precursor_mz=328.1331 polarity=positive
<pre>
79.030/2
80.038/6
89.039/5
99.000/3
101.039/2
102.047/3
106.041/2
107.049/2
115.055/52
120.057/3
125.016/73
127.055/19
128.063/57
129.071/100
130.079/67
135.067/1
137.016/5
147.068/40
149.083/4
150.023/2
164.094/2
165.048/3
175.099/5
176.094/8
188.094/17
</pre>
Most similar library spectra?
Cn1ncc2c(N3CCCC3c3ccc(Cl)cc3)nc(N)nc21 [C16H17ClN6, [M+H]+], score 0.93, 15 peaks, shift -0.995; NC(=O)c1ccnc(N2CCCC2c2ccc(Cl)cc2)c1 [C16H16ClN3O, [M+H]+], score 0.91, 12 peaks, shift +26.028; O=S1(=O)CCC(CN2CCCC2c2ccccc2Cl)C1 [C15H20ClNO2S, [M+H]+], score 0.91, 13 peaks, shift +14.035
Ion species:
[M+H]+
Formulas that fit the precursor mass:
C17H18ClN5 (+2.3 ppm), C12H23F2N3OS2 (+2.3 ppm), C10H21N3O9 (-6.0 ppm), C13H24Cl2FN3O (-6.8 ppm); 50 CHNOPSFCl formulas within 10 ppm
Give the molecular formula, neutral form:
C17H18ClN5
Elucidated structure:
Cn1ncc2c(N3CCCC3c3ccc(Cl)cc3)nc(C)nc21
MS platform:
Bruker timsTOF Pro 2
Which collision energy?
60 eV
CCS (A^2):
174.3
